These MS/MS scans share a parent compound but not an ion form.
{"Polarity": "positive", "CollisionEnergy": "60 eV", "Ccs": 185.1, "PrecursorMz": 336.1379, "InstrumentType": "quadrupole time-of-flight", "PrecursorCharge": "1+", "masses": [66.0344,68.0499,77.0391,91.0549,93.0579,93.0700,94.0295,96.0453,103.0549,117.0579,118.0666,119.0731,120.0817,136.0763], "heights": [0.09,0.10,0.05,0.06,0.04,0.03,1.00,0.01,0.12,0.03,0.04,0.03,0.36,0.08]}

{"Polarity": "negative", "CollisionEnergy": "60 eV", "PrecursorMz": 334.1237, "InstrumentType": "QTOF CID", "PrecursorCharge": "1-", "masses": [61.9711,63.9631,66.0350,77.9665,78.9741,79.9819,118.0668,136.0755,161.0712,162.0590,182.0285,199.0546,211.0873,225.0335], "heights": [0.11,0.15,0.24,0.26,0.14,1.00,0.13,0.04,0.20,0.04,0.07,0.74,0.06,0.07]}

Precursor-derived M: 335.1306 from 336.1379 as [M+H]+, 335.1310 from 334.1237 as [M-H]-.
1. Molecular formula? C16H21N3O3S
2. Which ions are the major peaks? from the [M-H]- precursor, 199.0546 C8H11N2O2S-, 79.9819 H2NO2S-, 77.9665 NO2S-, 66.0350 C4H4N-, 63.9631 O2S-
3. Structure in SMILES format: CCc1ccc(NC(=O)c2cccn2C(C)C)cc1S(N)(=O)=O
